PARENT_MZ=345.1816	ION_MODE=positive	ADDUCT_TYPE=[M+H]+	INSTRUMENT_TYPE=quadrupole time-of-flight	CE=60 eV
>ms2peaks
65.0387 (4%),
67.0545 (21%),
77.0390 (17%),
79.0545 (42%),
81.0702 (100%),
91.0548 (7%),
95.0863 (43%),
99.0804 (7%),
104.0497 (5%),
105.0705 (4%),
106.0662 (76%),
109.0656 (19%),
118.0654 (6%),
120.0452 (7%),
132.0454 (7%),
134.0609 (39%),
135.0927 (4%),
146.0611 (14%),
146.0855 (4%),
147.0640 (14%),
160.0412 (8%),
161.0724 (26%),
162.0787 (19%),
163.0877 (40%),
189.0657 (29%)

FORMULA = C19H24N2O4
SMILES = COC(=O)CC1(CC(=O)Nc2cccc3c2CN(C)C3=O)CCCC1
